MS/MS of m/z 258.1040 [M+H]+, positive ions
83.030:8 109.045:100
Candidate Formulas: C14H12FN3O (+1.1 ppm), C6H16FN5O3S (+3.6 ppm), C14H15N3S (-7.6 ppm); 20 CHNOPSFCl formulas within 10 ppm
Formula: C14H12FN3O
Fragments: 109.045 C7H6F+
Diagnostic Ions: 109.045 = fluorobenzyl
Smiles: C=C(C)c1nc(C#N)c(NCc2ccc(F)cc2)o1
Instrument: Bruker timsTOF Pro 2
Collision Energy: 40 eV
Ccs: 164.2
